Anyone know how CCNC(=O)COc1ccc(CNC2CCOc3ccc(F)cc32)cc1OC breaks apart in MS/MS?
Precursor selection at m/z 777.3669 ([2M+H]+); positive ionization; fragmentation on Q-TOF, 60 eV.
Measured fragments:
mz int
222.1128 1.000
137.0599 0.124
86.0607 0.328
